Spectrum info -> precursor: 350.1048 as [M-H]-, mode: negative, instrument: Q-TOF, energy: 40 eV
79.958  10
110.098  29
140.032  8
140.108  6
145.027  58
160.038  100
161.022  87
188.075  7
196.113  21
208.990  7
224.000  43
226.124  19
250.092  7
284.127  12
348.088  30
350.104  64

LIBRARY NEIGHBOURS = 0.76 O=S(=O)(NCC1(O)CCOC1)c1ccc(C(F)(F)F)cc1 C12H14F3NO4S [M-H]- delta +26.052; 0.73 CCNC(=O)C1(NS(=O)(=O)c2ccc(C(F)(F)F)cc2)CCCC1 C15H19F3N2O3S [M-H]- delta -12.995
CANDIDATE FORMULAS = C15H20F3NO3S (+1.4 ppm), C15H26ClNO2S2 (+7.8 ppm), C16H19FN3O3P (-7.8 ppm); 83 CHNOPSFCl formulas within 10 ppm
FORMULA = C15H20F3NO3S
PRECURSOR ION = C15H19F3NO3S-
RDBE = 5
SMILES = O=S(=O)(NC1CCCCCC1CO)c1ccccc1C(F)(F)F
NAME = N-[2-(hydroxymethyl)cycloheptyl]-2-(trifluoromethyl)benzene-1-sulfonamide
